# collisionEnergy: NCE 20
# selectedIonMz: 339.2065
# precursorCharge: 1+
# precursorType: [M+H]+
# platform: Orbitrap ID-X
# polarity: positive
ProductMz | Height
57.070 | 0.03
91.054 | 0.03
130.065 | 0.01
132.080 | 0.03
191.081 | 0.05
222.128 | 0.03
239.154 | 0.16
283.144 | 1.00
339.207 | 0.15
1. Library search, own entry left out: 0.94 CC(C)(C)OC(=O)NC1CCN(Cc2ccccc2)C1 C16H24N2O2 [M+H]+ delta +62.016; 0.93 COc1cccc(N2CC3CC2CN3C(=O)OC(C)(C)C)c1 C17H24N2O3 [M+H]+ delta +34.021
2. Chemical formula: C21H26N2O2
3. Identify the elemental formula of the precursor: C21H27N2O2+
4. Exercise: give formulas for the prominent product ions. 283.144 C17H19N2O2+; 239.154 C16H19N2+; 191.081 C10H11N2O2+
5. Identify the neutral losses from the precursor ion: C4H8 (butene) to 283.144, C5H8O2 (a Boc group, as isobutene + CO2) to 239.154
6. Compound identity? N-BOC-(2-Benzylisoindolin-4-yl)methanamine
7. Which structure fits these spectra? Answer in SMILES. CC(C)(C)OC(=O)NCc1cccc2c1CN(Cc1ccccc1)C2
